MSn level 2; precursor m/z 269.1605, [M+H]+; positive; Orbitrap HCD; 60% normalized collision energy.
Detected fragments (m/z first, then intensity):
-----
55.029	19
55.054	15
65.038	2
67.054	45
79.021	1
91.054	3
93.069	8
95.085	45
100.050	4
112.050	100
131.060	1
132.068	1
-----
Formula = C12H20N4O3
Smiles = Cn1cnn(CC(=O)NCC2(O)CCCCC2)c1=O
